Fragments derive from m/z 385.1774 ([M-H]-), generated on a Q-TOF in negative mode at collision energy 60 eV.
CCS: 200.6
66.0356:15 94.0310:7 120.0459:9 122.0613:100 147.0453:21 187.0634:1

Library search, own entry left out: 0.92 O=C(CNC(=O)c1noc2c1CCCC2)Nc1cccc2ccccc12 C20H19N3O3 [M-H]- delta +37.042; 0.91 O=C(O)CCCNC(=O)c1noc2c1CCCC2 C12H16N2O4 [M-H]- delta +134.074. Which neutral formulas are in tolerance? C15H32Cl2N4O3 (-1.2 ppm), C21H26N2O5 (+1.3 ppm), C15H35N2O3PS2 (+5.2 ppm), C17H36FO2PS2 (-8.2 ppm); 87 CHNOPSFCl formulas within 10 ppm. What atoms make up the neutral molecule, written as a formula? C21H26N2O5. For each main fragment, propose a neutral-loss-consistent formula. 147.0453 C9H7O2-, 122.0613 C7H8NO-, 120.0459 C7H6NO-, 94.0310 C5H4NO-, 66.0356 C4H4N-. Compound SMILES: COc1cc2c(cc1OC)C(CC(=O)O)N(Cc1noc3c1CCCC3)CC2.
